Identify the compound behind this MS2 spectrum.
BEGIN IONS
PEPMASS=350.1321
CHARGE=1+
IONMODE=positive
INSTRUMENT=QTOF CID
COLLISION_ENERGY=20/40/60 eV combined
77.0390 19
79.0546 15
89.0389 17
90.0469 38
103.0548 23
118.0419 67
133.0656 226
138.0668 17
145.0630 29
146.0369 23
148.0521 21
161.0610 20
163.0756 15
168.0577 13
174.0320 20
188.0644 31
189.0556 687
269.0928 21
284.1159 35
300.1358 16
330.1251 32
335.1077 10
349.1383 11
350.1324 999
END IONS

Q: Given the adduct [M+H]+, what is the neutral mass? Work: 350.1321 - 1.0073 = 349.1248 Da.
formula_candidates=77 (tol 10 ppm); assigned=C17H17F2N3O3; error=+2.9 ppm; rdbe=10
Going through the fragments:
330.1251 C17H17FN3O3+, loss of hydrogen fluoride (FH)
189.0556 C11H9O3+, loss of C6H9F2N3
188.0644 C7H8F2N3O+, loss of C10H10O2
Explained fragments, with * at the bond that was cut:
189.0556 *C(=O)c1oc2ccc(OC)cc2c1C
188.0644 *C(=O)Nc1c(C)nn(C(F)F)c1C
Assigned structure COc1ccc2oc(C(=O)Nc3c(C)nn(C(F)F)c3C)c(C)c2c1; molecular formula C17H17F2N3O3.
